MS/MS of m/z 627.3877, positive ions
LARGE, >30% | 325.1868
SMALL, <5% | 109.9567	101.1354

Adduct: [2M+Na]+
Neutral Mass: 302.1994
Formula: C18H26N2O2
Smiles: CC(=O)NC1CCCN(Cc2ccc3c(c2)CC(C)(C)O3)C1
Instrument: Bruker timsTOF Pro 2
Collision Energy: 40 eV
Ccs: 243.2
